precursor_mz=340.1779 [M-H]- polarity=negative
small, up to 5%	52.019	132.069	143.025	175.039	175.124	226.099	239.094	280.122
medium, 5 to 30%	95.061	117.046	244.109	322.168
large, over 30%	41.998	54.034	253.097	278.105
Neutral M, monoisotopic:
341.1852
Formula:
C18H23N5O2
Annotated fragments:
322.168 C18H20N5O-; 278.105 C15H12N5O-; 244.109 C13H14N3O2-; 175.039 C8H5N3O2-; 117.046 C7H5N2-; 95.061 C5H7N2-; 54.034 C3H4N-; 41.998 CNO-
What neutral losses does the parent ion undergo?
H2O (water) to 322.168
Structure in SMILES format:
Cc1cc(C(=O)Nc2ccc(C(N)=O)c(N3CCCCC3)c2)n(C)n1
MS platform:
Orbitrap ID-X
Which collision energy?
60% (normalized)
